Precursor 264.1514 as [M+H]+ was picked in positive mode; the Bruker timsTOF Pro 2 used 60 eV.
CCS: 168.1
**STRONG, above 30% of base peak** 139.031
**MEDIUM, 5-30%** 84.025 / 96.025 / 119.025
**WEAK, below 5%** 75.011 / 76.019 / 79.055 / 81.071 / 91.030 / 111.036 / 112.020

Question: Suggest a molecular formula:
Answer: C14H18FN3O
Question: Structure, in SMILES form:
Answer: O=C(Nc1cncc(F)c1)N1CCC2(CCCC2)C1
Question: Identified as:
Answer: N-(5-fluoropyridin-3-yl)-2-azaspiro[4.4]nonane-2-carboxamide
